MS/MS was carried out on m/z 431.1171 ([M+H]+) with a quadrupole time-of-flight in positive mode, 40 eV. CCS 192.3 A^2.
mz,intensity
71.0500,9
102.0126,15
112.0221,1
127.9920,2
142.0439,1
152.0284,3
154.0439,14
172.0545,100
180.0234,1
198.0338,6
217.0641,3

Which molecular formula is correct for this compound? C18H18F4N4O2S
Which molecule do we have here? 3-({1-[3-fluoro-5-(trifluoromethyl)phenyl]cyclopropyl}methyl)-1-[5-(oxolan-2-yl)-1,3,4-thiadiazol-2-yl]urea
Tentative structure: O=C(NCC1(c2cc(F)cc(C(F)(F)F)c2)CC1)Nc1nnc(C2CCCO2)s1
